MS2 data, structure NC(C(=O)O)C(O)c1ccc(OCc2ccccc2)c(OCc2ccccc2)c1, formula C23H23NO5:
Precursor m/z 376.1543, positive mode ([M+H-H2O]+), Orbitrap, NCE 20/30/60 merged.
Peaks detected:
m/z | norm. int. | Ion
91.0539 | 100 | C7H7+
332.1644 | 36 | C22H22NO2+
181.1011 | 16 | 
150.0548 | 8 | C8H8NO2+
166.0769 | 5 | C13H10+
